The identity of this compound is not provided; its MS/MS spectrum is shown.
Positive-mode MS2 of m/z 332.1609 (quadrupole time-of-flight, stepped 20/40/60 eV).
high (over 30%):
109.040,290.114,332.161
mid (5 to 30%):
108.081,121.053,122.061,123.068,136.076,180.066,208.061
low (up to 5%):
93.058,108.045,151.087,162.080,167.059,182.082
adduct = [M+H]+
neutral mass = 331.1532
neutral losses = C3H6 (propene) to 290.114
formula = C17H21N3O4
smiles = Cc1nn(C(C)C)cc1C(=O)N(C)c1ccc(OCC(=O)O)cc1
